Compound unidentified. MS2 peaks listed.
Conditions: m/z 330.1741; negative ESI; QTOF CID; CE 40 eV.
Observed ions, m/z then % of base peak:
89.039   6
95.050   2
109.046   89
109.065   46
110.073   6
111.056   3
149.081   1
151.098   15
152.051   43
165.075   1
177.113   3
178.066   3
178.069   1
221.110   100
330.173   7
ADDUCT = [M-H]-
FORMULA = C17H22FN5O
SMILES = C1CN(C(=O)c2ccc(C)c(F)c2)CCN1Cc1n[nH]c(CC)n1
